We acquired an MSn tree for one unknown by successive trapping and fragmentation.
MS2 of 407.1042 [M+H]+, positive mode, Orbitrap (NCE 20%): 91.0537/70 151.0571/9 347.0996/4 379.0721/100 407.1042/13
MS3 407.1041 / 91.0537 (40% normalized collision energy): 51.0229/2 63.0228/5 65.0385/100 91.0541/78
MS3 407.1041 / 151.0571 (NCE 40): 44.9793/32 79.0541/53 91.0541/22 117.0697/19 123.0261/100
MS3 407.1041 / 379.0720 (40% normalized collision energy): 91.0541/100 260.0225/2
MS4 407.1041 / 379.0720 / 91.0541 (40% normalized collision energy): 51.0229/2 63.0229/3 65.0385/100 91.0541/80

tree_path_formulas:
C20H18F3N2O2S+, minus C13H11F3N2O2S gives C7H7+
C20H18F3N2O2S+, minus C2H4 gives C18H14F3N2O2S+, minus C11H7F3N2O2S gives C7H7+
FORMULA	C20H17F3N2O2S
SMILES	CC[S+]([O-])c1nc(-c2cccc(OCc3ccccc3)c2)cc(C(F)(F)F)n1
NAME	BETP
